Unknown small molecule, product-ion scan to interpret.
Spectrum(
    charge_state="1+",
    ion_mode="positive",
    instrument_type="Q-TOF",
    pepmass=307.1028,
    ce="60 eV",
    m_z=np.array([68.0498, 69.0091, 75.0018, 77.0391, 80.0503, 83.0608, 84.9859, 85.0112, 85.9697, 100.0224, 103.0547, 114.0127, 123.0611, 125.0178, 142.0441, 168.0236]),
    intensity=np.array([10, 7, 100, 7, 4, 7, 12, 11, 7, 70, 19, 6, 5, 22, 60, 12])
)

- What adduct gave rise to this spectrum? [M+H]+
- What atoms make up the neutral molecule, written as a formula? C14H15FN4OS
- Give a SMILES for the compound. O=C(NCCc1cccc(F)c1)Nc1nnc(C2CC2)s1
